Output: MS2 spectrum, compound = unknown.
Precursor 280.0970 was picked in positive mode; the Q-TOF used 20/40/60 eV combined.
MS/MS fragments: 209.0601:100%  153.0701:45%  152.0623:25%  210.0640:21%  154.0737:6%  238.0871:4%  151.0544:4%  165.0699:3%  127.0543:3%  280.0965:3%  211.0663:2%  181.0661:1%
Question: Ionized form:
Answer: [M+H-CH3OH]+
Question: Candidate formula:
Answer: C18H17NO4
Question: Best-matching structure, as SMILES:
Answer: COC(=O)CCNC(=O)c1oc2c(ccc3ccccc32)c1C
